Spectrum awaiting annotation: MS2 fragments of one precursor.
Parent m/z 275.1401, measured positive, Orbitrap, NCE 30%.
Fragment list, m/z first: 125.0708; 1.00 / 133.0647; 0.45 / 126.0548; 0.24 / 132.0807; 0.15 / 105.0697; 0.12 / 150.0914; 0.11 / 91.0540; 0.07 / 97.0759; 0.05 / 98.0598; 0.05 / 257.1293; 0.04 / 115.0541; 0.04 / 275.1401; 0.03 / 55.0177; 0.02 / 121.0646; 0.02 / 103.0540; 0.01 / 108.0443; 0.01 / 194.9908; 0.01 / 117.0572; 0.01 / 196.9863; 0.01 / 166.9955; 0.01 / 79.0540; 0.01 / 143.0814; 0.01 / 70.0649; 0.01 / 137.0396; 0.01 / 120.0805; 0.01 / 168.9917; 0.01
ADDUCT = [M+H]+
NEUTRAL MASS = 274.1317
PRECURSOR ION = C15H19N2O3+
FRAGMENTS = 150.0914 C9H12NO+, 133.0647 C9H9O+, 132.0807 C9H10N+, 126.0548 C6H8NO2+, 125.0708 C6H9N2O+, 105.0697 C8H9+, 97.0759 C5H9N2+, 91.0540 C7H7+
FORMULA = C15H18N2O3
RDBE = 8
GROUPS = amide; lactam; benzene ring
SMILES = O=C(CC1CCNC1=O)NC1(c2ccccc2)COC1
